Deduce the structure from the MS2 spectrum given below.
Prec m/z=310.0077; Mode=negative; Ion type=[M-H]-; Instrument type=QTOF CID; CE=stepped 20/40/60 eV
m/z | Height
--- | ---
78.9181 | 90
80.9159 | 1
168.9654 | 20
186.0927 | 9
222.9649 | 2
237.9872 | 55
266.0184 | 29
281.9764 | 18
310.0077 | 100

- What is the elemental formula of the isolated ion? C13H13BrNO3-
- Note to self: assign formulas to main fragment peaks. 281.9764 C11H9BrNO3-; 266.0184 C12H13BrNO-; 237.9872 C10H9BrNO-; 186.0927 C12H12NO-; 168.9654 C7H6Br-; 78.9181 Br-
- What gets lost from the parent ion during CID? C2H4 (ethylene) to 281.9764; CO2 (carbon dioxide) to 266.0184
- Hallmark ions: 78.9181 = bromide
- Give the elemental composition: C13H14BrNO3
- Unsaturation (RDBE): 7
- Annotated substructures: carboxylic acid; amide; benzene ring; aryl bromide
- Candidate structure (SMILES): Cc1cc(Br)ccc1C(=O)NC1(C(=O)O)CCC1
- Chemical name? 1-(4-bromo-2-methylbenzamido)cyclobutane-1-carboxylic acid
